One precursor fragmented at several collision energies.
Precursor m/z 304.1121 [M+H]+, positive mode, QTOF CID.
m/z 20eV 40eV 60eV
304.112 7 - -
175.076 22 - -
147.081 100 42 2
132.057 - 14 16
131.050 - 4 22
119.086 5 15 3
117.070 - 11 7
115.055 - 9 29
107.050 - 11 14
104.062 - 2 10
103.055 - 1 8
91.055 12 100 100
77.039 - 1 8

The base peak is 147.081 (C10H11O+) when the collision energy is low and 91.055 (C7H7+) when it is high.
fragments: 175.076 C11H11O2+, 147.081 C10H11O+, 131.050 C9H7O+, 119.086 C9H11+, 117.070 C9H9+, 115.055 C9H7+, 107.050 C7H7O+, 91.055 C7H7+
formula: C15H17N3O2S
smiles: COc1ccccc1C1(C(=O)N(C)c2nnc(C)s2)CC1
